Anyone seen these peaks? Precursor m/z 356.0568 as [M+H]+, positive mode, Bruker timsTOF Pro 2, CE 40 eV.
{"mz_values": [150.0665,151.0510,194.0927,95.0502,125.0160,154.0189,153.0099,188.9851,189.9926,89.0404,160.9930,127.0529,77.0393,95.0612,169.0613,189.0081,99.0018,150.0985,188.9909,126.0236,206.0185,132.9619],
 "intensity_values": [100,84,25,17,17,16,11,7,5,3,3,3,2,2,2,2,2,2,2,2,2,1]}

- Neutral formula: C15H15Cl2N3O3
- What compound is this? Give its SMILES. Cc1n[nH]c(=O)c(C(=O)NCCOc2cccc(Cl)c2Cl)c1C
